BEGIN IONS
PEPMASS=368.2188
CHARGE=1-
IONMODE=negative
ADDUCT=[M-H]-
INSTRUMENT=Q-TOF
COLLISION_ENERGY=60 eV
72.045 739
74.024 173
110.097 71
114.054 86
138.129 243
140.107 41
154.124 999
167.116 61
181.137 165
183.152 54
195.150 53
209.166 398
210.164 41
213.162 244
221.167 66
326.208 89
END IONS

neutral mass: 369.2264
formula: C18H31N3O5
smiles: CC(=O)N(CC(=O)O)CC1CN(CC(=O)NC2CCC(C)CC2)CCO1
name: 2-{N-[(4-{[(4-methylcyclohexyl)carbamoyl]methyl}morpholin-2-yl)methyl]acetamido}acetic acid
